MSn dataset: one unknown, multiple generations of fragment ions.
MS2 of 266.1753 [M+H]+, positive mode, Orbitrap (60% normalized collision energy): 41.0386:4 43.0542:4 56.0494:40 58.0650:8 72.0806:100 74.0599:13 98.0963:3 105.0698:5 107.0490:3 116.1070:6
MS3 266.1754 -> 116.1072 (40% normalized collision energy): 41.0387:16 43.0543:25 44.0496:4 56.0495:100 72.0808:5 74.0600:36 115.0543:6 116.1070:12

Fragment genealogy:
C15H24NO3+ -(C9H10O2)-> C6H14NO+
1. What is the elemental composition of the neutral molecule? C15H23NO3
2. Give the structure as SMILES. C=CCOc1ccccc1OCC(O)CNC(C)C
3. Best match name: oxprenolol
